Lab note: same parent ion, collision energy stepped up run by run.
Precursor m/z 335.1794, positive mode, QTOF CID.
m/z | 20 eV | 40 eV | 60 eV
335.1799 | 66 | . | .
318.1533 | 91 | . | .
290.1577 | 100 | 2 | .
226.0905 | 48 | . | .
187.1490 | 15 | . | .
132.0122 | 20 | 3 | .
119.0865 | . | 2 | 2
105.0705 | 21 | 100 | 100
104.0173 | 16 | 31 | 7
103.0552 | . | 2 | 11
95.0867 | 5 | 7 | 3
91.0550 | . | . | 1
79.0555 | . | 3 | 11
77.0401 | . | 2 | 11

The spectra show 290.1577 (C17H24NOS+) as the strongest signal at low energy, with 105.0705 (C8H9+) taking its place at high energy.
1. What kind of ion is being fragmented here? [M+H]+
2. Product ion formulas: 318.1533 C18H24NO2S+; 290.1577 C17H24NOS+; 226.0905 C11H16NO2S+; 187.1490 C14H19+; 132.0122 C4H6NO2S+; 105.0705 C8H9+; 104.0173 C3H6NOS+; 103.0552 C8H7+
3. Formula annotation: C18H26N2O2S
4. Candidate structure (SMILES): Cc1cccc(C2(CNC(=O)CSCC(N)=O)CCCCC2)c1
